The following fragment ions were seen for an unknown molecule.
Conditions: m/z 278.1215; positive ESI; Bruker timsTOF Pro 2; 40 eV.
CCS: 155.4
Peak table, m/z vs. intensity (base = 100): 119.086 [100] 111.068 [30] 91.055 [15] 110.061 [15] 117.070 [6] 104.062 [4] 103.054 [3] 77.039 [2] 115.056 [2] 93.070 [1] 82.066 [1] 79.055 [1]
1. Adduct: [M+H]+
2. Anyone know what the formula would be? C15H19NO2S
3. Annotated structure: Cc1ccc(C)c(CS(=O)Cc2nc(C)c(C)o2)c1
